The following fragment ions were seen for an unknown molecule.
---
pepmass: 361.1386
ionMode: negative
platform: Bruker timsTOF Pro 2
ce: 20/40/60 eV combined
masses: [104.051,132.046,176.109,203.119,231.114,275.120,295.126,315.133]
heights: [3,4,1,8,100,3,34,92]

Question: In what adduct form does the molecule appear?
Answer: [M+HCOO]-
Question: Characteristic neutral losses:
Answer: CH2O2 (formic acid from the adduct) to 315.133
Question: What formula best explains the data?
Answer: C15H19F3N2O2
Question: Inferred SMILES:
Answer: CCC(C)NC(=O)c1cccc(CNC(=O)CC(F)(F)F)c1
